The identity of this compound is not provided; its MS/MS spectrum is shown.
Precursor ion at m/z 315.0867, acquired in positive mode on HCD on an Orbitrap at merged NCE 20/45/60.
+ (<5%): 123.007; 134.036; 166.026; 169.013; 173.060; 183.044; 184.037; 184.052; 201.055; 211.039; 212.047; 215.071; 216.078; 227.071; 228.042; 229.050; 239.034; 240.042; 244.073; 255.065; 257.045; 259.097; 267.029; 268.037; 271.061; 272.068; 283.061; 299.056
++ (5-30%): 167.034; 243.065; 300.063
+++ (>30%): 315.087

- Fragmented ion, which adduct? [M+H]+
- Formula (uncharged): C17H14O6
- Translate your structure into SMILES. COc1ccc(-c2coc3cc(O)c(OC)cc3c2=O)cc1O
- Identify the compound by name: Odoratin
